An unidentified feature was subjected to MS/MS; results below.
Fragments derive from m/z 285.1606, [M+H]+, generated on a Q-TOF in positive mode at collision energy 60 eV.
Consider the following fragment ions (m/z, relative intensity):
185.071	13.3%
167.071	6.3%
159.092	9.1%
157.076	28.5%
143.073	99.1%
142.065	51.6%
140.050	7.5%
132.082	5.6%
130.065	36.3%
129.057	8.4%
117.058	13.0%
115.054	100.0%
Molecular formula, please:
C17H20N2O2
What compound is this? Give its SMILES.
CCC1OCCC1C(=O)NCc1cnc2ccccc2c1
